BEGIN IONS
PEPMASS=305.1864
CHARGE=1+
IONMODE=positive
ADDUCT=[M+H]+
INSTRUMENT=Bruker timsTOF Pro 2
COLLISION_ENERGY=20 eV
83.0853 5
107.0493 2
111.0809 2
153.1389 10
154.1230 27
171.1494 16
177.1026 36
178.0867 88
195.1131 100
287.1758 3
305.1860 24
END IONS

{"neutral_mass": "304.1787", "candidate_formulas": "C17H24N2O3 (+1.4 ppm), C16H29ClO3 (-4.6 ppm), C17H27ClF2 (+7.2 ppm); 15 CHNOPSFCl formulas within 10 ppm", "formula": "C17H24N2O3", "smiles": "O=C(Cc1cccc(O)c1)NCCNC(=O)CC1CCCC1", "name": "N-[2-(2-cyclopentylacetamido)ethyl]-2-(3-hydroxyphenyl)acetamide"}
